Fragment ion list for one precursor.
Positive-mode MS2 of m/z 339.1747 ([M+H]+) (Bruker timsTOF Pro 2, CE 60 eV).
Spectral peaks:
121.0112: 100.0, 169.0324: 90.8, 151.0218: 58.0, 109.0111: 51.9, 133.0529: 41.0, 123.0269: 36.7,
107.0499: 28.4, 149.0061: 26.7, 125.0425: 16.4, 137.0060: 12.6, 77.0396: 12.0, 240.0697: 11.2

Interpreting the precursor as [M+H]+ gives M = 339.1747 - 1.0073, i.e. 338.1674 Da.
Formula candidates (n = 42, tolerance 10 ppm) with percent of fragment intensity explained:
C17H26N2O3S +3.0 ppm, 98%
C11H27N6O2PS +6.0 ppm, 57%
C22H26OS -8.9 ppm, 68%
Note: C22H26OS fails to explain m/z 169.0324, but C17H26N2O3S accounts for it as C8H9O2S+.
The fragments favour C17H26N2O3S (+3.0 ppm; RDBE 6).
Here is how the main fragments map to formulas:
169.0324 C8H9O2S+, loss of C9H18N2O
151.0218 C8H7OS+, loss of C9H20N2O2
133.0529 C8H7NO+, loss of C9H20NO2S
121.0112 C7H5S+, loss of C10H22N2O3
109.0111 C6H5S+, loss of C11H22N2O3
Thus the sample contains N-[2-(2,2-dimethylpyrrolidin-1-yl)ethyl]-2-(2-methanesulfonylphenyl)acetamide (C17H26N2O3S), drawn as CC1(C)CCCN1CCNC(=O)Cc1ccccc1S(C)(=O)=O.
